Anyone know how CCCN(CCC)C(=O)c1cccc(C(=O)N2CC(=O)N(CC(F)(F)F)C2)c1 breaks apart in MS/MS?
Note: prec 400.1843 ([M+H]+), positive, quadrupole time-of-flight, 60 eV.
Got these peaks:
77.0394 (12), 91.0550 (11), 92.0514 (4), 103.0184 (3), 104.0260 (3), 104.0551 (2), 105.0342 (35), 117.0704 (3), 119.0859 (3), 120.0450 (4), 132.0450 (8), 133.0289 (100), 160.0399 (11), 162.0919 (2), 190.0866 (3), 232.1341 (2)
Ion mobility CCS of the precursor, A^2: 199.6
